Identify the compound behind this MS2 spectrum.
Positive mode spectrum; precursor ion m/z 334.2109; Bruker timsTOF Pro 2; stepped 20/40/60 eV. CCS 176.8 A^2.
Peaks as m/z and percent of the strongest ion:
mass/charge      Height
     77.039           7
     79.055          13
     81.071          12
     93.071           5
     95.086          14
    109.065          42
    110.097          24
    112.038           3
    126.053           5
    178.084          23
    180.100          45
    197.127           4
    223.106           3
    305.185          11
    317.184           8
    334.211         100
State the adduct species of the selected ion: [M+H]+. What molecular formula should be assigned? C16H26F3N3O. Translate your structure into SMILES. O=C(NCC1CCN(CC(F)(F)F)CC1)C1NCC12CCCC2.
